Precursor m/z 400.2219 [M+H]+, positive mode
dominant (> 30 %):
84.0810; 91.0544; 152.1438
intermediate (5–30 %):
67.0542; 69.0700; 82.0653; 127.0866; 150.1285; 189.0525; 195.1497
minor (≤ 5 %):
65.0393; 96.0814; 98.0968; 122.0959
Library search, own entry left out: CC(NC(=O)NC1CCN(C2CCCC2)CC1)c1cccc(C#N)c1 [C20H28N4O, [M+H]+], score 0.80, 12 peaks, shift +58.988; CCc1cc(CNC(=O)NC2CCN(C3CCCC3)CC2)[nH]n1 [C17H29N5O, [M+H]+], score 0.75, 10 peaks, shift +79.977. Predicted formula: C20H28F3N3O2. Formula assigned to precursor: C20H29F3N3O2+. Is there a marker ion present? 91.0544 = benzyl/tropylium, 84.0810 = tetrahydropyridinium (piperidine type). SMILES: O=C(NCc1ccccc1OCC(F)(F)F)NC1CCN(C2CCCC2)CC1. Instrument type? Bruker timsTOF Pro 2. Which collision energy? 60 eV. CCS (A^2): 189.8.
